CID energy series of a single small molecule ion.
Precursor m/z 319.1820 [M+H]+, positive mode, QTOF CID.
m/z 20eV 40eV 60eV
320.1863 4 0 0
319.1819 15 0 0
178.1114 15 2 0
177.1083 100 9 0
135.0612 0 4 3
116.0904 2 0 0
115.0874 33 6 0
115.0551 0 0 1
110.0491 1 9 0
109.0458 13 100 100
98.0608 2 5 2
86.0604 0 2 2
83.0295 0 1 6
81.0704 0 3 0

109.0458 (C7H6F+) becomes the base peak at high energy, while 177.1083 (C12H14F+) holds that role at low energy.
Q: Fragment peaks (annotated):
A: 177.1083 C12H14F+; 115.0874 C5H11N2O+; 109.0458 C7H6F+
Q: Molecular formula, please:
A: C18H23FN2O2
Q: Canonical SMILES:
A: NC(=O)C1CCN(C(=O)C2(c3ccc(F)cc3)CCCCC2)C1
